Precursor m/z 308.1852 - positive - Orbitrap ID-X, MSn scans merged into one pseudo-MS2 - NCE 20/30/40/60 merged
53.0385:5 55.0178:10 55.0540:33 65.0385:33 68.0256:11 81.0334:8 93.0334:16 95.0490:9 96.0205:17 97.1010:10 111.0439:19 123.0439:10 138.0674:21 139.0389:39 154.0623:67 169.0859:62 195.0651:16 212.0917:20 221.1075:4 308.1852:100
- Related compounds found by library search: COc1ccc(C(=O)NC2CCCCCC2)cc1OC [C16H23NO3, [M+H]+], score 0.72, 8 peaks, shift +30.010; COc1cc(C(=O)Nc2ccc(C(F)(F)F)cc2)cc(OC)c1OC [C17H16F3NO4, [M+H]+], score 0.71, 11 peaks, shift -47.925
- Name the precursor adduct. [M+H]+
- Exact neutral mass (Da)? 307.1784
- Formula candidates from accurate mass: C17H25NO4 (-1.4 ppm), C11H26N5O3P (+1.9 ppm), C18H26FNS (+3.0 ppm), C10H22FN7O3 (+3.6 ppm), C10H25N7O2S (-3.6 ppm); 7 CHNOPSFCl formulas within 5 ppm
- Neutral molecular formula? C17H25NO4
- What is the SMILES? COc1cc(C(=O)NC2CCC(C)CC2)cc(OC)c1OC
